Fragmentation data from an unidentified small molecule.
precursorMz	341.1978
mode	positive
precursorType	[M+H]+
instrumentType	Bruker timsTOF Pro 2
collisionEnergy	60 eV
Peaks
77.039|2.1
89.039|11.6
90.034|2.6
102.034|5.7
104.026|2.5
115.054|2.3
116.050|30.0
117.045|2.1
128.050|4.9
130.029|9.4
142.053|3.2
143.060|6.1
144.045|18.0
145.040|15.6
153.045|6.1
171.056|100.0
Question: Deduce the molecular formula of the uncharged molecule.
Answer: C19H24N4O2
Question: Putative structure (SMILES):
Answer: CC(C)(C)C(=O)N1CCN(C(=O)c2ccccc2-n2cccn2)CC1
